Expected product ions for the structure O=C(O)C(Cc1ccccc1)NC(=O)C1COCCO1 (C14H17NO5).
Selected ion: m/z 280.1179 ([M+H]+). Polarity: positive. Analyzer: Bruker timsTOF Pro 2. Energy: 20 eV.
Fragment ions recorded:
m/z 87.045 / 19 | 120.081 / 100 | 166.087 / 17 | 206.118 / 2 | 234.113 / 63
